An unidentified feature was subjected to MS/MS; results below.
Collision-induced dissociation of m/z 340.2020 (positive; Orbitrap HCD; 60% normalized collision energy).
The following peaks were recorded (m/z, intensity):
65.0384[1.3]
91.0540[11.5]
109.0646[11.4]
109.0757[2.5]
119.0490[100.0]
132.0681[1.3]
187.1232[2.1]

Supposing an [M+H]+ ion, M works out to 340.2020 - 1.0073 = 339.1947 Da.
Formula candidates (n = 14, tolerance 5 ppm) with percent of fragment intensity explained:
C20H25N3O2 +0.1 ppm, 100%
C17H26FN3O3 -3.2 ppm, 100%
C13H22FN9O +4.7 ppm, 100%
Fragment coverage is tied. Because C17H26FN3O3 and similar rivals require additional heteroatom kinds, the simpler C20H25N3O2 is chosen (+0.1 ppm; RDBE 10).
Annotated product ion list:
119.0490 C8H7O+, loss of C12H19N3O
91.0540 C7H7+, loss of C13H19N3O2
To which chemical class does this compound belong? Benzene and substituted derivatives / Anilides
Formula C20H25N3O2 - structure Cc1ccc(C(=O)NCCCCCC(=O)Nc2ccccc2N)cc1.
